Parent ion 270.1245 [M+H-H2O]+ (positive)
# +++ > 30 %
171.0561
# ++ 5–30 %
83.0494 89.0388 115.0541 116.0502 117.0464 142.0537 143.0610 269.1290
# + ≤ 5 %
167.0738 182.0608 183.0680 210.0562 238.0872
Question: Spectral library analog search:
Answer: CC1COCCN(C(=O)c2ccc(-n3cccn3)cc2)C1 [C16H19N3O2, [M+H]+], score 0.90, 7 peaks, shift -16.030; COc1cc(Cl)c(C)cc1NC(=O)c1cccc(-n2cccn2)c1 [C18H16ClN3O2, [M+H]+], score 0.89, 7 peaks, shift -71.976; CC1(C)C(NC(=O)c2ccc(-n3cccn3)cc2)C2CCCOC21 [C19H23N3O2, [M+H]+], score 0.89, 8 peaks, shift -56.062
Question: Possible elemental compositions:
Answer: C7H19ClFN7O2 (+1.8 ppm), C15H17N3O3 (+2.8 ppm), C9H19F2N3O5 (-5.2 ppm), C10H18ClN7O (+5.8 ppm), C12H21N3O3S (-9.0 ppm); 28 CHNOPSFCl formulas within 10 ppm
Question: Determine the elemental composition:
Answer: C15H17N3O3
Question: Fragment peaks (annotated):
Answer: 171.0561 C10H7N2O+; 143.0610 C9H7N2+; 116.0502 C8H6N+
Question: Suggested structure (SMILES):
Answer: CC(NC(=O)c1ccc(-n2cccn2)cc1)C(C)C(=O)O
Question: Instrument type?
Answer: Bruker timsTOF Pro 2
Question: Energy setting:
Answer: stepped 20/40/60 eV
Question: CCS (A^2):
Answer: 162.0
